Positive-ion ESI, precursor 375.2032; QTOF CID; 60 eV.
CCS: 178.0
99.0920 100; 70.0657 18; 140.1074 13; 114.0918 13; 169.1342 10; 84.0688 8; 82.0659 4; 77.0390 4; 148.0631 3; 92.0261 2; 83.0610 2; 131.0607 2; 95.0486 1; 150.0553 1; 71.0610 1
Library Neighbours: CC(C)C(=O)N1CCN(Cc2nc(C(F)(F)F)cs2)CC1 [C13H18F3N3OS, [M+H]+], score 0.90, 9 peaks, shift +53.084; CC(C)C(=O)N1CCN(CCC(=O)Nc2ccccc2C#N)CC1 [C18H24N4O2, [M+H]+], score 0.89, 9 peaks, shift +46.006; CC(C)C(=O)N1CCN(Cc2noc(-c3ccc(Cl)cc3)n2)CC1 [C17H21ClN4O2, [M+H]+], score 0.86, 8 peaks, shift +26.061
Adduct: [M+H]+
Candidate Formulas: C19H26N4O4 (+1.4 ppm), C12H31N4O7P (+7.7 ppm), C16H27F5N2O2 (-8.9 ppm); 61 CHNOPSFCl formulas within 10 ppm
Formula: C19H26N4O4
Fragments: 169.1342 C9H17N2O+; 140.1074 C8H14NO+; 114.0918 C6H12NO+; 99.0920 C5H11N2+; 84.0688 C4H8N2+; 82.0659 C5H8N+; 77.0390 C6H5+; 70.0657 C4H8N+
Groups: amide; methoxy; tertiary amine; benzene ring; piperazine
Smiles: COc1ccc(OCc2noc(CN3CCN(C(=O)C(C)C)CC3)n2)cc1
